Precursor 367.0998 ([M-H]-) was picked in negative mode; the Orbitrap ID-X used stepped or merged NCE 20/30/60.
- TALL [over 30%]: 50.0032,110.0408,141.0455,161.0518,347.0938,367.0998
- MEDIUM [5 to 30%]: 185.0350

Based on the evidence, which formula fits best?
C19H14F2N4O2
Propose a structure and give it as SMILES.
O=C(Nc1ccc(F)c(NC(=O)C=C)c1)c1cnn(-c2ccccc2F)c1
